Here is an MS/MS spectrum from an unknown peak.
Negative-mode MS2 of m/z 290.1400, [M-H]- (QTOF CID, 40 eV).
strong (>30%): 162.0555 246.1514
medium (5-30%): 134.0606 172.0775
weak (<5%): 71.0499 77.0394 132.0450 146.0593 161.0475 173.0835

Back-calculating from [M-H]-, 290.1400 + 1.0073 yields a neutral mass of 291.1473 Da.
17 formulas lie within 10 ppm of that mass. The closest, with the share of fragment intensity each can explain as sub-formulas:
C16H21NO4 +0.7 ppm, 100%
C11H22ClN5O2 +3.7 ppm, 85%
C10H22N5O3P +4.3 ppm, 96%
The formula C16H21NO4 best accounts for the observed fragments, at +0.7 ppm and RDBE 7.
Proposed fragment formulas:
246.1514 C15H20NO2-, loss of carbon dioxide (CO2)
172.0775 C11H10NO-, loss of C5H10O3
162.0555 C9H8NO2-, loss of C7H12O2
134.0606 C8H8NO-, loss of C8H12O3
Possible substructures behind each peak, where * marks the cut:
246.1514 *c1ccc(C(=O)N2CCC(OCC(C)C)C2)cc1
172.0775 *c1ccc(C(=O)N2CCC(*)C2)cc1
Final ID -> CC(C)COC1CCN(C(=O)c2ccc(C(=O)O)cc2)C1 | C16H21NO4
